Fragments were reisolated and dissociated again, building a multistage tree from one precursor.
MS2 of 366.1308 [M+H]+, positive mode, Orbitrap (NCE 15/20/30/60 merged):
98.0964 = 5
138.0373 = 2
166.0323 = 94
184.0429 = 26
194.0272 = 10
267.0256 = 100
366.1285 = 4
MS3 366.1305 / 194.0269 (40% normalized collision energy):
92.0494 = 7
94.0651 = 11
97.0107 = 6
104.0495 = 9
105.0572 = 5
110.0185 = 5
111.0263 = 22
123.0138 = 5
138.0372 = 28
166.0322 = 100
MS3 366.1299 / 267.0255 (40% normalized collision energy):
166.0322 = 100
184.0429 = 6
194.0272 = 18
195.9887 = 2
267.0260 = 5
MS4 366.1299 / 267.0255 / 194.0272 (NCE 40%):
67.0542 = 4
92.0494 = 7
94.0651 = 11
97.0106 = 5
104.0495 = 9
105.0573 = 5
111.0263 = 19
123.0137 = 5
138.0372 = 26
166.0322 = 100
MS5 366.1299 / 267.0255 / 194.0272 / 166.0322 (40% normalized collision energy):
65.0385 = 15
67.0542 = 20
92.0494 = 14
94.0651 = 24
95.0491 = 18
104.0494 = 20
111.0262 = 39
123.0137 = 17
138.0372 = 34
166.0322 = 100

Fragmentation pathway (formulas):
C17H24N3O2S2+, minus C6H13N gives C11H11N2O2S2+
formula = C17H23N3O2S2
smiles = Cc1sc2nc(SCC(=O)N3CCCCCC3)n(C)c(=O)c2c1C
